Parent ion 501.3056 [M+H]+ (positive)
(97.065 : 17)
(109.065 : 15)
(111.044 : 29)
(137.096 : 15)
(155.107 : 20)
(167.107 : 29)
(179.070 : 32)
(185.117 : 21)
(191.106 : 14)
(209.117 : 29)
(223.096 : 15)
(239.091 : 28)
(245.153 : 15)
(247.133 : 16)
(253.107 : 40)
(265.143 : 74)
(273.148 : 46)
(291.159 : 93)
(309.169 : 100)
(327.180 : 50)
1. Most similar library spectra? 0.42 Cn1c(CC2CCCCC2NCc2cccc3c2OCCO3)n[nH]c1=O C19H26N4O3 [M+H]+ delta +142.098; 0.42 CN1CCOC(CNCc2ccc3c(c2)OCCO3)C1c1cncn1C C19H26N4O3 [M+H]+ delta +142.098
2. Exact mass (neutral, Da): 500.2985
3. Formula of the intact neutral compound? C26H44O9
4. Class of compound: Fatty acids and conjugates
5. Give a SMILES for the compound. CC(=CC(=O)OCCCCCCCCC(=O)O)CC1OCC(CC2OC2C(C)C(C)O)C(O)C1O
6. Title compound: Mupirocin
7. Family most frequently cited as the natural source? Pseudomonadaceae
8. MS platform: Orbitrap ID-X
9. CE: NCE 20
